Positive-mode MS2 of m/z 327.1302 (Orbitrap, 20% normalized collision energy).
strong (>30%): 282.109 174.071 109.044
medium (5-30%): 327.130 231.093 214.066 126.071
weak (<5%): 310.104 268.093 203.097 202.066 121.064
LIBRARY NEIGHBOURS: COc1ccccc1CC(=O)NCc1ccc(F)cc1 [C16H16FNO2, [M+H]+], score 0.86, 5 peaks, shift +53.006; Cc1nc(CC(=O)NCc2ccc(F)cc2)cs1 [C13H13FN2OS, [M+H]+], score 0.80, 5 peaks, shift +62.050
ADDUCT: [M+H]+
NEUTRAL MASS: 326.1231
FORMULA: C19H16F2N2O
FRAGMENTS: 310.104 C19H14F2NO+, 231.093 C13H12FN2O+, 214.066 C13H9FNO+, 202.066 C12H9FNO+, 174.071 C11H9FN+, 126.071 C7H9FN+, 109.044 C7H6F+
DIAGNOSTIC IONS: 109.044 = fluorobenzyl
NAME: 2-[1-(4-FLUOROPHENYL)-1H-PYRROL-2-YL]-N-[(4-FLUOROPHENYL)METHYL]ACETAMIDE
SMILES: O=C(Cc1cccn1-c1ccc(F)cc1)NCc1ccc(F)cc1
